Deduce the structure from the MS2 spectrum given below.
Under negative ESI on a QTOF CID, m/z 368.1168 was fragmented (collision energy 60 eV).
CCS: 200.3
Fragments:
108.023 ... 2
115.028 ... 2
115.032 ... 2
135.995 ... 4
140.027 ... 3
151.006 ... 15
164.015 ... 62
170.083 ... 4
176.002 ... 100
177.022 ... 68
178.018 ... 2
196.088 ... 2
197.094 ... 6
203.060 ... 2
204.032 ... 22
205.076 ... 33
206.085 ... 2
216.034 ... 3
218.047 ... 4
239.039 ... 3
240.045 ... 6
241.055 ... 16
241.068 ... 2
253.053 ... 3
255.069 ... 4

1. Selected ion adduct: [M-H]-
2. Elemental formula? C20H20ClN3O2
3. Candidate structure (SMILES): n1(Cc2ccccc2)c(CN2CCCC2C(=O)O)nc2cc(Cl)ccc21
4. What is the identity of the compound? 1-[(1-benzyl-5-chloro-1H-1,3-benzodiazol-2-yl)methyl]pyrrolidine-2-carboxylic acid
